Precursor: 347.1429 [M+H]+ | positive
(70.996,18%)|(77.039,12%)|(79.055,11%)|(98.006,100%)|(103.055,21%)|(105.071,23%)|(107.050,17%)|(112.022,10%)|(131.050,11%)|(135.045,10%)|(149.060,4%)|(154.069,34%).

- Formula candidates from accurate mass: C18H22N2O3S (+1.5 ppm), C9H23ClN6O6 (-3.3 ppm), C21H18F4 (+3.4 ppm), C10H26N4O5S2 (+3.4 ppm), C13H20F2N6OS (-9.0 ppm); 78 CHNOPSFCl formulas within 10 ppm
- Molecular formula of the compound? C18H22N2O3S
- Determine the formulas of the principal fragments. 154.069 C8H12NS+; 131.050 C9H7O+; 107.050 C7H7O+; 105.071 C8H9+; 103.055 C8H7+; 98.006 C4H4NS+; 79.055 C6H7+; 77.039 C6H5+
- How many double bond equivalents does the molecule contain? 9
- Molecular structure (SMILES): CC(C)(C)c1nc(CNC(=O)CCc2ccc(C(=O)O)cc2)cs1
- Instrument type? Bruker timsTOF Pro 2
- Energy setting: 60 eV
- Collision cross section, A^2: 175.0
